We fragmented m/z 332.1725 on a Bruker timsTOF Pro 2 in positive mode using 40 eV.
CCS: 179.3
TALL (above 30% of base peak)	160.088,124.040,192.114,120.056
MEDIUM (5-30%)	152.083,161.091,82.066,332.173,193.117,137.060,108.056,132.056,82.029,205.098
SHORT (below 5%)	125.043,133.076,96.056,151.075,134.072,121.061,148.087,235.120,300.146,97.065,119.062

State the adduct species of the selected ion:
[M+H]+
Molecule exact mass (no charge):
331.1644
Molecular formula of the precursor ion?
C16H22N5O3+
Which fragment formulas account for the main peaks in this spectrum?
192.114 C10H14N3O+, 160.088 C9H10N3+, 124.040 C6H6NO2+
Which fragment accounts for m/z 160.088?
C9H10N3+
Assign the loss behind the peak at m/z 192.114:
C6H8N2O2
Top-ranked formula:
C16H21N5O3
What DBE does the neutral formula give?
9
Substructure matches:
amide; methoxy; aniline nitrogen; pyrrolidine; pyrimidine
Structure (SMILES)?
N1(c2ccncn2)CC(OC)CC1CNC(=O)c1nc(C)oc1C
Common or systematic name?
N-{[(2R,4R)-4-methoxy-1-(pyrimidin-4-yl)pyrrolidin-2-yl]methyl}-2,5-dimethyl-1,3-oxazole-4-carboxamide
